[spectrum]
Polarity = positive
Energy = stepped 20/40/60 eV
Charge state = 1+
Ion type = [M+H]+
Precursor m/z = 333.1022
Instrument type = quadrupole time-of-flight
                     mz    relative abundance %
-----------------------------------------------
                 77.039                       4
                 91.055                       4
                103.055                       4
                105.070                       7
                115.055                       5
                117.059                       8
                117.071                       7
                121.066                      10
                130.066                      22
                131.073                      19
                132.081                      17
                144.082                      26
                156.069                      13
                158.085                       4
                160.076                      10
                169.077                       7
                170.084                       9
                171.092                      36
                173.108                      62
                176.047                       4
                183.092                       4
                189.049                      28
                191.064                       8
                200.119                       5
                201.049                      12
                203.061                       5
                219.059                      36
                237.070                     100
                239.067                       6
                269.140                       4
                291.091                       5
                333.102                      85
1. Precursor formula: C15H17N4O3S+
2. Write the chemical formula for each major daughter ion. 237.070 C11H13N2O2S+; 219.059 C11H11N2OS+; 173.108 C11H13N2+
3. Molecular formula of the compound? C15H16N4O3S
4. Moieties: benzene ring; imidazole
5. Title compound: 3-({[1-(2,3-dimethylphenyl)-1H-imidazol-2-yl]sulfonyl}methyl)-5-methyl-1,2,4-oxadiazole
6. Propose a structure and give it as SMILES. Cc1nc(CS(=O)(=O)c2nccn2-c2cccc(C)c2C)no1
